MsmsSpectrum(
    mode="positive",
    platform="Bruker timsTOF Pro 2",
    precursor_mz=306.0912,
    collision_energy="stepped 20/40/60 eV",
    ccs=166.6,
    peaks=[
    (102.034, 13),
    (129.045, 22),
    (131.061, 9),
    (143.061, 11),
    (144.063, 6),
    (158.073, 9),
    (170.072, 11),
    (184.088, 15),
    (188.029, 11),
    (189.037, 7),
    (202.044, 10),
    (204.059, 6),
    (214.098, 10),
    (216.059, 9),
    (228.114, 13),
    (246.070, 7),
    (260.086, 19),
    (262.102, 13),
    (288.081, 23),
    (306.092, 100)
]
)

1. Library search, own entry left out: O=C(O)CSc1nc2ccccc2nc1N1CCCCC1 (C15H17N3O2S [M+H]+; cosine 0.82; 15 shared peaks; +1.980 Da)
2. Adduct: [M+H]+
3. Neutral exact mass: 305.0834
4. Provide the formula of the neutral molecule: C14H15N3O3S
5. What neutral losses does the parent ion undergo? H2O (water) to 288.081; CH2O2 (formic acid (or H2O + CO)) to 260.086
6. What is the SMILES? O=C(O)CSc1nc2ccccc2nc1N1CCOCC1
7. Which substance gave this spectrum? 2-{[3-(morpholin-4-yl)quinoxalin-2-yl]sulfanyl}acetic acid
